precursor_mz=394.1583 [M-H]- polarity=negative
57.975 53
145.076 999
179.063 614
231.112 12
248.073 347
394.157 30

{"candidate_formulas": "C14H26F5N3O2S (-2.6 ppm), C22H22FN3O3 (+2.7 ppm), C22H25N3O2S (-3.0 ppm), C14H23F6N3O3 (+3.1 ppm), C19H27Cl2N5 (+3.1 ppm); 51 CHNOPSFCl formulas within 5 ppm", "formula": "C22H25N3O2S", "groups": "amide; aniline nitrogen; thioether; benzene ring", "smiles": "Cc1cc(C)c(NC(=O)CC2SC(Nc3ccc(C)c(C)c3)=NC2=O)c(C)c1", "instrument": "Orbitrap ID-X", "collision_energy": "NCE 20%"}
